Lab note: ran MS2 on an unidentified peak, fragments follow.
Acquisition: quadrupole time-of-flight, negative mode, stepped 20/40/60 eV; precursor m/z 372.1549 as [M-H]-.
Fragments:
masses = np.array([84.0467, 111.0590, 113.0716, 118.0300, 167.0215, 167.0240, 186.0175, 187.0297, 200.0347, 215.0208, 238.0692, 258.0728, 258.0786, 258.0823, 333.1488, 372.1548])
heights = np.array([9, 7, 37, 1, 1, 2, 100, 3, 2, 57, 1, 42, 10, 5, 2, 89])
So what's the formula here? C17H22F3N3O3
Inferred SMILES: CC(C)Oc1ccc(CNC(=O)N2CCNC(=O)C2C)c(C(F)(F)F)c1
